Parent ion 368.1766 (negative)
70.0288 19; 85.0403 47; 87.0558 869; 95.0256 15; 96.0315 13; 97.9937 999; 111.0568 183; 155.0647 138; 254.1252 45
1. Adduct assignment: [M-H]-
2. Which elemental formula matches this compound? C16H27N5O3S
3. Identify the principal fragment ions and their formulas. 155.0647 C7H11N2S-; 111.0568 C5H7N2O-; 87.0558 C3H7N2O-; 85.0403 C3H5N2O-
4. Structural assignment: CN(CC(N)=O)CC1CN(C(=O)Nc2ncc(C(C)(C)C)s2)CCO1
5. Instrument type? Bruker timsTOF Pro 2
6. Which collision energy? 60 eV
7. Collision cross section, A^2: 192.6
